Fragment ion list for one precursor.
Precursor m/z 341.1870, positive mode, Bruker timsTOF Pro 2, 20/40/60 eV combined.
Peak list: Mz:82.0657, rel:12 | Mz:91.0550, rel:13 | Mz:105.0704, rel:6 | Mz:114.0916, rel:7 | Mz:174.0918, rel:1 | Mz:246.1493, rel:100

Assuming [M+H]+, subtracting the adduct gives 341.1870 - 1.0073 = 340.1797 Da for the neutral.
41 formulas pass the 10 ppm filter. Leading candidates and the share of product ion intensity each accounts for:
C17H25FN2O4 -0.3 ppm, 100%
C13H24N8OS +1.0 ppm, 100%
C20H24N2O3 +3.0 ppm, 100%
C15H25ClN6O +5.5 ppm, 100%
C14H25N6O2P +6.1 ppm, 100%
Equal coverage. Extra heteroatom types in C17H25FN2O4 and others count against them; C20H24N2O3 stands (+3.0 ppm, RDBE 10).
Fragments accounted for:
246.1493 C15H20NO2+, loss of C5H5NO
114.0916 C6H12NO+, loss of C14H13NO2
105.0704 C8H9+, loss of C12H16N2O3
91.0550 C7H7+, loss of C13H18N2O3; benzyl/tropylium
82.0657 C5H8N+, loss of C15H17NO3
In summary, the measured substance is COC1CC(COc2cccnc2)N(C(=O)CCc2ccccc2)C1, of composition C20H24N2O3.
